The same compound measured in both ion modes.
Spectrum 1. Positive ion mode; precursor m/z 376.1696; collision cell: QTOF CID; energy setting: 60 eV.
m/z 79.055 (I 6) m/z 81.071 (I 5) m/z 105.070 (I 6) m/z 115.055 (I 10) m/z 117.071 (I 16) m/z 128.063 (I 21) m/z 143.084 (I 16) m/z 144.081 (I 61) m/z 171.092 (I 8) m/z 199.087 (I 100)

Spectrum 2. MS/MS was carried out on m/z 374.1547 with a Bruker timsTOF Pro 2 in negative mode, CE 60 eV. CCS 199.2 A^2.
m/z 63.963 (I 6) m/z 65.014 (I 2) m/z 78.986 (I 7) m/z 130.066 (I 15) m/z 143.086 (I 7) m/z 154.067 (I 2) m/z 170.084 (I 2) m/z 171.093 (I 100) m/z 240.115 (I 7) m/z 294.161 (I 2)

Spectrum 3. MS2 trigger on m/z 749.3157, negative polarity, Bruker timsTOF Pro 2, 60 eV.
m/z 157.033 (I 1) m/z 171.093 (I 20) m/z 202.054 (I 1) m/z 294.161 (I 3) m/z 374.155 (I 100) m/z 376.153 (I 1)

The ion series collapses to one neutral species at 375.1623 from 376.1696 as [M+H]+, 375.1620 from 374.1547 as [M-H]-, 375.1615 from 749.3157 as [2M-H]-.
Q: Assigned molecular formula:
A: C19H25N3O3S
Q: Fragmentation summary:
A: from the [M+H]+ precursor, 199.087 C12H11N2O+; 171.092 C11H11N2+; 105.070 C8H9+; 81.071 C6H9+; 79.055 C6H7+
Q: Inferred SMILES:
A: Cc1ccc(-c2cc(C(=O)NC3CCC(S(C)(=O)=O)CC3)[nH]n2)cc1C
